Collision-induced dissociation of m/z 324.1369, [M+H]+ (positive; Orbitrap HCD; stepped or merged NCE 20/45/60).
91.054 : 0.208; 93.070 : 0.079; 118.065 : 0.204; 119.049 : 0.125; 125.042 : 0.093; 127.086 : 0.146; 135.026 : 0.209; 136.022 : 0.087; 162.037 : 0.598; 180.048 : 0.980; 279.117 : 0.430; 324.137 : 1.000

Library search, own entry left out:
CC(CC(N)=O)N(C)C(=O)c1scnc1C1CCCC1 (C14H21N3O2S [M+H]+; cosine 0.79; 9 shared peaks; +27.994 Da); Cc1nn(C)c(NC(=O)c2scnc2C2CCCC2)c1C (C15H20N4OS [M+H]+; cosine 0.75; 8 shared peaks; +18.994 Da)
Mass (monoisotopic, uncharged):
323.1304
Which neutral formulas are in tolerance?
C18H17F4N (-0.3 ppm), C15H21N3O3S (-2.3 ppm), C9H20F3N3O6 (-2.5 ppm), C7H20ClF2N7O3 (+3.7 ppm), C15H18F5NO (-3.8 ppm); 19 CHNOPSFCl formulas within 5 ppm
Write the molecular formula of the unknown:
C15H21N3O3S
Formula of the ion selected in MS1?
C15H22N3O3S+
Peak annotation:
279.117 C14H19N2O2S+, 180.048 C9H10NOS+, 162.037 C9H8NS+, 136.022 C7H6NS+, 135.026 C8H7S+, 127.086 C6H11N2O+
Structure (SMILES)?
NC(=O)C1(O)CCN(C(=O)c2scnc2C2CCCC2)CC1
